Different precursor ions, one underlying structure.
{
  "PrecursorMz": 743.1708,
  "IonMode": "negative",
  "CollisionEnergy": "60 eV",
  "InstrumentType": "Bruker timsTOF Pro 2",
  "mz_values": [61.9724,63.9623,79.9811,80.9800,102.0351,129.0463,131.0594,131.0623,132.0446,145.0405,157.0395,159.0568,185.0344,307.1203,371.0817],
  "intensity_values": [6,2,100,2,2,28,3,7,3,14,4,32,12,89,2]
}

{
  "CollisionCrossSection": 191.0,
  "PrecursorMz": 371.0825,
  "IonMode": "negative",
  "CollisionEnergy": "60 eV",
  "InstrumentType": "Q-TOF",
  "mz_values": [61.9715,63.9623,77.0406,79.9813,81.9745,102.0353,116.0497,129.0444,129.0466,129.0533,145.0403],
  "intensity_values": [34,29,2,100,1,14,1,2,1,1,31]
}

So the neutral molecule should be 372.0890 from 743.1708 as [2M-H]-, 372.0898 from 371.0825 as [M-H]-.
- Which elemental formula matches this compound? C17H16N4O4S
- Major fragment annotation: from the [2M-H]- precursor, 159.0568 C9H7N2O-; 145.0405 C8H5N2O-; 131.0623 C8H7N2-; 129.0463 C8H5N2-; 79.9811 H2NO2S-
- Report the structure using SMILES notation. NS(=O)(=O)Cc1ccc(NC(=O)Cn2ncc(=O)c3ccccc32)cc1
